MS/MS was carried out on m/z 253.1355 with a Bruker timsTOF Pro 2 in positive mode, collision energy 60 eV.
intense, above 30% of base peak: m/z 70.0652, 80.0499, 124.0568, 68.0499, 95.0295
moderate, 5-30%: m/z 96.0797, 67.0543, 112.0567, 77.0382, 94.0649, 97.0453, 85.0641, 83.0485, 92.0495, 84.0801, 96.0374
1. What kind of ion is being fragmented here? [M+H]+
2. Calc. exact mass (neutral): 252.1274
3. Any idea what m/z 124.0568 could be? C7H7FN+
4. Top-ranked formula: C13H17FN2O2
5. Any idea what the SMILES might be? O=C(CNCC1CCCO1)Nc1ccc(F)cc1
